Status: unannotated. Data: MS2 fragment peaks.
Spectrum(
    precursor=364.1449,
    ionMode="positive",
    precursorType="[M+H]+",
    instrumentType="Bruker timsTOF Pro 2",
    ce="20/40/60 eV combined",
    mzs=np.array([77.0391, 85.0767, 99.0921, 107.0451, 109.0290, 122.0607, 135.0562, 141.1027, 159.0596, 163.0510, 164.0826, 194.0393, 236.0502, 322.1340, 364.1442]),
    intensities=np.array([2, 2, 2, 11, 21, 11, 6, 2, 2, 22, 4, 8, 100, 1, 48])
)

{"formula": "C16H21N5O3S", "smiles": "CC(=O)N1CCN(C(=O)CSc2nnc(-c3ccoc3C)n2C)CC1"}
